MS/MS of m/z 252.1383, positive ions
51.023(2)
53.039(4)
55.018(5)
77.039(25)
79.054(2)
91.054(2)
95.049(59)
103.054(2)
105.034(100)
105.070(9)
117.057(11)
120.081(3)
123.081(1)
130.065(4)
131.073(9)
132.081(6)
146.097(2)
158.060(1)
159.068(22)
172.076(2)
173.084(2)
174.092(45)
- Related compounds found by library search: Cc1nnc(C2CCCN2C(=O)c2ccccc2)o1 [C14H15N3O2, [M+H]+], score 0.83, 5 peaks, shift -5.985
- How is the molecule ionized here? [M+H]+
- Neutral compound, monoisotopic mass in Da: 251.1310
- Give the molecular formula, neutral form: C17H17NO
- Which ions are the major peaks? 174.092 C11H12NO+; 105.034 C7H5O+; 77.039 C6H5+
- Notable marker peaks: 105.034 = benzoyl; 77.039 = phenyl
- Candidate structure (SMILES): Cc1ccc(C)c(NC=CC(=O)c2ccccc2)c1
- Instrument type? Orbitrap ID-X
- CE: 60% (normalized)
